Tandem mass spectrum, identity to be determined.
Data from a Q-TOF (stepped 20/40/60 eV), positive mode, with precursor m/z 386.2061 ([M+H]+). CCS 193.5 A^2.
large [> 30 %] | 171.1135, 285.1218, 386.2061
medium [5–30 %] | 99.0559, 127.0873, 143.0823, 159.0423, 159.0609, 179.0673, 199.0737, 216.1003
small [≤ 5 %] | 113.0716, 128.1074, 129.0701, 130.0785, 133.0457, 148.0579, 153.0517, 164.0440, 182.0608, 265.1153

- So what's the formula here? C19H26F3N3O2
- Structure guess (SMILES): O=C(NCCN1CCCOCC1)N1CCC(c2ccccc2C(F)(F)F)C1
